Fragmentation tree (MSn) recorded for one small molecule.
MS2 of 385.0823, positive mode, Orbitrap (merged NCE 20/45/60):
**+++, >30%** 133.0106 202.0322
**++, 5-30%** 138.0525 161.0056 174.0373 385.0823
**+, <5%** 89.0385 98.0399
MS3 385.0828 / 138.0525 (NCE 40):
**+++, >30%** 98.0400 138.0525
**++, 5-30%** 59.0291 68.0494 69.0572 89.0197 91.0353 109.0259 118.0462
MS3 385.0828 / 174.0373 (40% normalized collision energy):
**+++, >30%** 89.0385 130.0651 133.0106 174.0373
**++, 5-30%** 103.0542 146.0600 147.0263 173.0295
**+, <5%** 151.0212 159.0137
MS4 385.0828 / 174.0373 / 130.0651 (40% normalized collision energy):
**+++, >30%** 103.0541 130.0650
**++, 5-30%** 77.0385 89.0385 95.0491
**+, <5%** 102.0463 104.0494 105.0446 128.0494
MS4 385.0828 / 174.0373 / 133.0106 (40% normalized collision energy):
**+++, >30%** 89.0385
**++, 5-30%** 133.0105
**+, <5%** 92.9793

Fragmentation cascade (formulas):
C17H16F3N2O3S+, minus C12H9NO3S gives C5H7F3N+
1. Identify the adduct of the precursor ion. [M+H]+
2. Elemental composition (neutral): C17H15F3N2O3S
3. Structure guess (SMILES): s1c(C)nc(-c2ccccc2)c1C(=O)N1CC(C(=O)O)C(C(F)(F)F)C1
